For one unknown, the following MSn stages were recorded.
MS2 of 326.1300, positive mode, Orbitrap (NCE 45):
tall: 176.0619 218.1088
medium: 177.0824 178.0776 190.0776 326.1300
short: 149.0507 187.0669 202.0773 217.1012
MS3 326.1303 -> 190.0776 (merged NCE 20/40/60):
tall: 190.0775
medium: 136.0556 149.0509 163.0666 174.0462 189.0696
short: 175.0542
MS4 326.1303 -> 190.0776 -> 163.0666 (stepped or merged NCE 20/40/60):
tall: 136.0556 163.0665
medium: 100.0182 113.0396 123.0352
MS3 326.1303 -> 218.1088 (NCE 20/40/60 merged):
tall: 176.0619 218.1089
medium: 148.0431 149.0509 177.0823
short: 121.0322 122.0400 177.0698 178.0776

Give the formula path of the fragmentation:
C18H17FN3O2+ -(C8H8O2)-> C10H9FN3+ -(CHN)-> C9H8FN2+
C18H17FN3O2+ -(C6H4O2)-> C12H13FN3+
{"adduct": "[M+H]+", "formula": "C18H16FN3O2", "smiles": "CN(CC1COc2ccccc2O1)c1ncnc2ccc(F)cc12"}
